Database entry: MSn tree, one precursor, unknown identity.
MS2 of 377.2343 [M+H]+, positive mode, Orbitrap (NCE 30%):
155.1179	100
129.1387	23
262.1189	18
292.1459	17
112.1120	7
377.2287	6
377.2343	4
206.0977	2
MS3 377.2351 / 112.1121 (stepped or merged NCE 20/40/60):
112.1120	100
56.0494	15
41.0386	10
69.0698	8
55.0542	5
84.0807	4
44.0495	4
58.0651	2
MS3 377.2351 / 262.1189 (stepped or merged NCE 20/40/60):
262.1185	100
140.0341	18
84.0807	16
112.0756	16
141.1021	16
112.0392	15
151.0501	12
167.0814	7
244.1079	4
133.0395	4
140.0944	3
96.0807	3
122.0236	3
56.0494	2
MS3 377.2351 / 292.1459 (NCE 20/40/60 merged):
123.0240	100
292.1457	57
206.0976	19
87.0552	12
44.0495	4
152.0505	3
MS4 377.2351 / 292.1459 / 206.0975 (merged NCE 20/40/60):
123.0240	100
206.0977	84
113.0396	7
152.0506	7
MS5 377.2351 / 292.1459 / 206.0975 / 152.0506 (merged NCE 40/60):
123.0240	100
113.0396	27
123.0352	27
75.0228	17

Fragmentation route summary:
C20H30FN4O2+, minus C13H16FN3O2 gives C7H14N+
C20H30FN4O2+, minus C5H11N gives C15H19FN3O2+, minus C3H6N2O gives C12H13FNO+, minus C4H6 gives C8H7FNO+
Q: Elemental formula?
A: C20H29FN4O2
Q: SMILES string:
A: c1ccc(C(=O)N2CCC(NC(=O)NCCN3CCCCC3)CC2)c(F)c1
